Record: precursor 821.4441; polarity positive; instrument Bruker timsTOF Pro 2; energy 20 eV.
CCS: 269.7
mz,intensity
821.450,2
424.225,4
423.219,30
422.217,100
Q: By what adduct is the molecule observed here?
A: [2M+Na]+
Q: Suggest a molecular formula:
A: C21H29N5O3
Q: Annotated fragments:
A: 422.217 C21H29N5NaO3+
Q: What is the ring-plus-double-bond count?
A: 10
